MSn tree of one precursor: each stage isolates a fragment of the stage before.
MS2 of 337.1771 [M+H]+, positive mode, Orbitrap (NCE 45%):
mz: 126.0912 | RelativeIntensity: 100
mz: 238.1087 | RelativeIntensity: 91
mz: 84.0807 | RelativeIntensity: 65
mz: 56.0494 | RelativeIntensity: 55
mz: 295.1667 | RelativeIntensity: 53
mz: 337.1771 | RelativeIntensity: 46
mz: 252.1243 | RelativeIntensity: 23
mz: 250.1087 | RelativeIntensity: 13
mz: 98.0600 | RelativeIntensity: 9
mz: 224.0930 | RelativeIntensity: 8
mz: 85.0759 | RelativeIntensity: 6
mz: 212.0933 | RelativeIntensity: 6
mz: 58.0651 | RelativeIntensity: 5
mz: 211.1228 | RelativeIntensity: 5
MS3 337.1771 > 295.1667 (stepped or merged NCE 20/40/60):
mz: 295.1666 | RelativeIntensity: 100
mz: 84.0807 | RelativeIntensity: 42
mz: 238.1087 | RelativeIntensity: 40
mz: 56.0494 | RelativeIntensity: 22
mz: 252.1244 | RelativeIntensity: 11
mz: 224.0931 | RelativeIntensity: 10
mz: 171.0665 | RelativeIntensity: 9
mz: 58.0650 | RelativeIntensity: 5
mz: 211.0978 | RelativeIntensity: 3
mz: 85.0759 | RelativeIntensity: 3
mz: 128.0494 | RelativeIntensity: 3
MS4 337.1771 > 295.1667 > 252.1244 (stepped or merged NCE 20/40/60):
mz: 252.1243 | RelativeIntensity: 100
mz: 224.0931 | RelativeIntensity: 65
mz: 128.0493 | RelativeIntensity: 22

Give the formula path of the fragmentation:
C18H21N6O+ -(C2H2O)-> C16H19N6+ -(C2H5N)-> C14H14N5+
1. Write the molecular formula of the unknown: C18H20N6O
2. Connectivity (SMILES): CC(=O)N1CCCN(c2cc(-c3ccccc3)nc3ncnn23)CC1
